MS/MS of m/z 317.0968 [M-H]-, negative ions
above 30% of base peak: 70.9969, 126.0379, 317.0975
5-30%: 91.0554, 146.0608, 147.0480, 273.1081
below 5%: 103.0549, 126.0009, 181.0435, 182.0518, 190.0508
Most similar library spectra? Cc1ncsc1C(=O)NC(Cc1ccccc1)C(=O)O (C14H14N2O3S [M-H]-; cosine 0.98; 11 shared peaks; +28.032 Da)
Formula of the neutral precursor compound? C16H18N2O3S
Fragmentation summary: 273.1081 C15H17N2OS-, 146.0608 C9H8NO-, 126.0379 C6H8NS-
Which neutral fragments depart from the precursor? CO2 (carbon dioxide) to 273.1081
Putative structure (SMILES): CCc1nc(C)c(C(=O)NC(Cc2ccccc2)C(=O)O)s1
Instrument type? Bruker timsTOF Pro 2
CE: 20/40/60 eV combined
Collision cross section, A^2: 178.3
